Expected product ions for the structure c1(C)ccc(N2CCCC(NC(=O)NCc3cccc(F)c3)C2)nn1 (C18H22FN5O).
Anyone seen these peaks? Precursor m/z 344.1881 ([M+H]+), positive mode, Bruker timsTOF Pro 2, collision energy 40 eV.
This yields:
idx	ProductMz	Int.	ion
1	95.061	0.03
2	109.045	0.02	C7H6F+
3	122.072	0.09	C6H8N3+
4	148.087	0.30	C8H10N3+
5	176.119	0.55	C10H14N3+
6	193.145	0.02	C10H17N4+
7	219.125	1.00	C11H15N4O+
CCS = 176.1
